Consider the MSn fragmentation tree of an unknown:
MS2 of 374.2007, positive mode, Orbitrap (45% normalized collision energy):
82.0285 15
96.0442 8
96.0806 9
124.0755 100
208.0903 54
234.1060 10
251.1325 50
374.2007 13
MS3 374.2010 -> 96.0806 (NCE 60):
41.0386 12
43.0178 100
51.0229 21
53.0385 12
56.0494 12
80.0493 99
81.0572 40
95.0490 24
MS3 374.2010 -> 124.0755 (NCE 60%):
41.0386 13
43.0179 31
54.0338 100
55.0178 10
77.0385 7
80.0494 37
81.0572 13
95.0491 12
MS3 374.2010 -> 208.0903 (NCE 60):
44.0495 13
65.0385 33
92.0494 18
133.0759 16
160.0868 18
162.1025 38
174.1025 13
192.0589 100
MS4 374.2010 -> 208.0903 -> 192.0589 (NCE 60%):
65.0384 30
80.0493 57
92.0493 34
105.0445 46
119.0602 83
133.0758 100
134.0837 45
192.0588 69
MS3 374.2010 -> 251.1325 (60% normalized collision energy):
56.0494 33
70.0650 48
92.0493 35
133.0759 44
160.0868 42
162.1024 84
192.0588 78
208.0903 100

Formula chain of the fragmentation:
C19H28N5OS+ -(C13H18N4OS)-> C6H10N+
C19H28N5OS+ -(C12H18N4S)-> C7H10NO+
C19H28N5OS+ -(C9H14N2O)-> C10H14N3S+ -(CH4)-> C9H10N3S+
C19H28N5OS+ -(C7H9NO)-> C12H19N4S+
Ion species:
[M+H]+
State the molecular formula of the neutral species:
C19H27N5OS
Top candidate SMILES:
CSc1nc(C2CC2)cc(N2CCN(Cc3ncoc3C(C)C)CC2)n1
